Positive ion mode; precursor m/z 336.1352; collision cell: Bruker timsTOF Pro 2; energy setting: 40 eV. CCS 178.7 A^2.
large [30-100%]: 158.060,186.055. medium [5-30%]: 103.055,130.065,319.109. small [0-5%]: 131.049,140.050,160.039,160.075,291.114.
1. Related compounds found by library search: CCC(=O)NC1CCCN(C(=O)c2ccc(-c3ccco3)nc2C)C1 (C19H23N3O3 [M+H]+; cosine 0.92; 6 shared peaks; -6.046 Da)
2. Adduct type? [M+H]+
3. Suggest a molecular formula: C19H17N3O3
4. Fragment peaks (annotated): 319.109 C19H15N2O3+; 186.055 C11H8NO2+; 158.060 C10H8NO+; 140.050 C10H6N+; 130.065 C9H8N+; 103.055 C8H7+
5. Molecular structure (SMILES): Cc1nc(-c2ccco2)ccc1C(=O)Nc1cccc(C(N)=O)c1C
